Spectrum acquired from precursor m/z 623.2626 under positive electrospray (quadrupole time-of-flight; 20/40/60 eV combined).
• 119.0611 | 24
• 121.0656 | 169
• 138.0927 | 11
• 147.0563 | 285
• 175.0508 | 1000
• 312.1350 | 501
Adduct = [2M+H]+
Formula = C17H17N3O3
Rdbe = 11
Smiles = COc1cccc(CNC(=O)Cn2ccc(C)c(C#N)c2=O)c1
Name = 2-(3-cyano-4-methyl-2-oxo-1,2-dihydropyridin-1-yl)-N-[(3-methoxyphenyl)methyl]acetamide
